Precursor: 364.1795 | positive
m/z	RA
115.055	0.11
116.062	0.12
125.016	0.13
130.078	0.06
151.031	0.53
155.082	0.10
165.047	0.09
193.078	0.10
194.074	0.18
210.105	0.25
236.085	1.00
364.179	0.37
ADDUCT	[M+H]+
NEUTRAL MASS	363.1714
CANDIDATE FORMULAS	C16H27ClFN3O3 (-0.8 ppm), C19H26ClN3O2 (+2.4 ppm), C15H24F3N5S (+4.9 ppm), C16H30ClN3O2S (-6.9 ppm); 55 CHNOPSFCl formulas within 10 ppm
FORMULA	C19H26ClN3O2
FRAGMENTS	236.085 C13H15ClNO+, 210.105 C12H17ClN+, 151.031 C9H8Cl+
DIAGNOSTIC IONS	125.016 = chlorobenzyl
RDBE	8
SMILES	CN1CC(CNC(=O)N2CCC(C)(c3cccc(Cl)c3)CC2)CC1=O
INSTRUMENT	Bruker timsTOF Pro 2
COLLISION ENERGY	20/40/60 eV combined
CCS	181.2
